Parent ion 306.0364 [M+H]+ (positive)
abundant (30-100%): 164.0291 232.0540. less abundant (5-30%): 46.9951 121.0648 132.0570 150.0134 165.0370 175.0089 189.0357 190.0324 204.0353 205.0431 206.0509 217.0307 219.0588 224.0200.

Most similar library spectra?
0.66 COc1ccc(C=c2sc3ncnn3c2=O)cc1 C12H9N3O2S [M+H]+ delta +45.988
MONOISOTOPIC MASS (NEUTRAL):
305.0293
Chemical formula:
C13H11N3O2S2
Inferred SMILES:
COc1ccc(-c2csc(N3C(=O)CNC3=S)n2)cc1
Instrument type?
Orbitrap ID-X
Which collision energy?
NCE 60%
